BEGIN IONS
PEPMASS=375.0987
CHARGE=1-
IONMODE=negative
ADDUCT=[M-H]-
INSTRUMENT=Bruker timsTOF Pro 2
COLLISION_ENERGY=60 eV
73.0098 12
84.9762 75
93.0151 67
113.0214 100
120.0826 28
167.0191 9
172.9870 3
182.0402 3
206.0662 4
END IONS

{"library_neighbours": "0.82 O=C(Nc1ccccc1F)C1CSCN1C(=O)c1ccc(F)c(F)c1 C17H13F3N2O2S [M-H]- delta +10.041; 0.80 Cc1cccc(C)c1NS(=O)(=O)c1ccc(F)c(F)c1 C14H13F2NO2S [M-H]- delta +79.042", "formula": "C19H18F2N2O2S", "smiles": "Cc1ccc(NC(=O)C2CSCN2C(=O)c2cc(F)cc(F)c2)c(C)c1"}
